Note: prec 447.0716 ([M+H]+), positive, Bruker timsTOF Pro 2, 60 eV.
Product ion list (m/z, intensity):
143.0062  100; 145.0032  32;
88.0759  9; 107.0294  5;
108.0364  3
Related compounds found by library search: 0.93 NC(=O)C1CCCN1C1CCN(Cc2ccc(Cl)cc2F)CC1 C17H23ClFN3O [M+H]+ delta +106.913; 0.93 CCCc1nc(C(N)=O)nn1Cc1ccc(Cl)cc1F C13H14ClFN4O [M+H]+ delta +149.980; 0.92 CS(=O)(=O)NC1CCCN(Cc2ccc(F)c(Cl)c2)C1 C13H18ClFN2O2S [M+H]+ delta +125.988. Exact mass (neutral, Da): 446.0634. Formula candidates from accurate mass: C15H16FN4O9P (+1.0 ppm), C19H21Cl2FN2O3S (+2.1 ppm), C10H22F3N4O6PS2 (-6.1 ppm); 395 CHNOPSFCl formulas within 10 ppm. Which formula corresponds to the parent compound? C19H21Cl2FN2O3S. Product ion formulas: 143.0062 C7H5ClF+; 107.0294 C7H4F+; 88.0759 C4H10NO+. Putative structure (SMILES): O=S(=O)(Cc1ccc(F)c(Cl)c1)NCC(c1ccccc1Cl)N1CCOCC1.
